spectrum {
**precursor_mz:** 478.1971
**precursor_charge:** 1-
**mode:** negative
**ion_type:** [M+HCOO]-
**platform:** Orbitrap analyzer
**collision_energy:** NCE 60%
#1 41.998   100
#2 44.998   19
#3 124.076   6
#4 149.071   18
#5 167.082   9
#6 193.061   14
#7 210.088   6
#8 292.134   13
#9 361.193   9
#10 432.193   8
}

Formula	C25H27N3O4
Smiles	CC1Cc2cc(-c3ccc(CNC(=O)C4CCC5(CC4)NC(=O)NC5=O)cc3)ccc2O1
